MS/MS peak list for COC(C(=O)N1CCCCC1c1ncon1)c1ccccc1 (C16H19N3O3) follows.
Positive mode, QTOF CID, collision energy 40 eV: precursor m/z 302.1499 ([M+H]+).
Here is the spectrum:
tall, >30%	84.0807 91.0545 131.0608 132.0448 137.0717 242.1293
medium, 5-30%	82.0653 104.0496 106.0653 121.0650 138.0780 199.1234
Ion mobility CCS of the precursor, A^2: 163.9
